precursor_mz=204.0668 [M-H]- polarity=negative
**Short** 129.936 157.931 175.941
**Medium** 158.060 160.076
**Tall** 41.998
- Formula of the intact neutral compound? C11H11NO3
- Major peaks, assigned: 160.076 C10H10NO-, 158.060 C10H8NO-, 41.998 CNO-
- SMILES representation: c1cccc(C2(C(=O)O)CNC(=O)C2)c1
- Instrument: Orbitrap ID-X
- Collision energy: NCE 15/20 merged
